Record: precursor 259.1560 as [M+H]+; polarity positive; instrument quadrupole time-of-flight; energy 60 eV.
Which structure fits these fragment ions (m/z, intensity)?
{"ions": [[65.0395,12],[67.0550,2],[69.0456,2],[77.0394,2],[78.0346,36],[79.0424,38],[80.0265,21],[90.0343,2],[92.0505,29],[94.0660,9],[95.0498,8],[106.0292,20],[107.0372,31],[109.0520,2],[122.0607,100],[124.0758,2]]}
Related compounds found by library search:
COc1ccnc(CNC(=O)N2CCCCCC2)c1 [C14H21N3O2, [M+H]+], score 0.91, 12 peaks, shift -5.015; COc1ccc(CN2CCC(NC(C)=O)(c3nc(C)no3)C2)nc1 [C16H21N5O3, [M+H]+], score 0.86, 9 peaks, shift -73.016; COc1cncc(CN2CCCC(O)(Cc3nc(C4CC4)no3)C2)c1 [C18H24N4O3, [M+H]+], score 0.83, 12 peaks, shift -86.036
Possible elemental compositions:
C11H19FN4O2 (-1.9 ppm), C14H18N4O (+2.6 ppm), C14H26S2 (+4.4 ppm); 10 CHNOPSFCl formulas within 10 ppm
Chemical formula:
C14H18N4O
Molecular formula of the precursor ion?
C14H19N4O+
What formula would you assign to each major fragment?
122.0607 C7H8NO+, 106.0292 C6H4NO+, 92.0505 C6H6N+, 79.0424 C5H5N+, 78.0346 C5H4N+
Unsaturation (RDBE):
8
Canonical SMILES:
C(c1cncc(OC)c1)N1CCCC1c1ncc[nH]1
